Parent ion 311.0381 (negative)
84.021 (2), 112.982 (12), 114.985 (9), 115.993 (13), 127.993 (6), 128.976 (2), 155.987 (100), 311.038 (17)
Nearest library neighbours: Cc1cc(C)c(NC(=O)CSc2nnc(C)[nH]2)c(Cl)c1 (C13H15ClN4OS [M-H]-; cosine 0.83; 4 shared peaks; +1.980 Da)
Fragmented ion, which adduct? [M-H]-
Which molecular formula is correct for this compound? C12H13ClN4O2S
Can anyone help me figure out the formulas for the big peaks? 155.987 C4H2N3O2S-, 127.993 C3H2N3OS-, 115.993 C2H2N3OS-, 112.982 C3HN2OS-
Going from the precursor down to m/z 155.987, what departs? C8H10ClN
Which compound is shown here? N-[(4-chlorophenyl)methyl]-N-methyl-2-[(5-oxo-4,5-dihydro-1H-1,2,4-triazol-3-yl)sulfanyl]acetamide
Propose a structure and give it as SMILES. CN(Cc1ccc(Cl)cc1)C(=O)CSc1n[nH]c(=O)[nH]1
MS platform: Bruker timsTOF Pro 2
Collision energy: 20 eV
CCS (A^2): 170.6
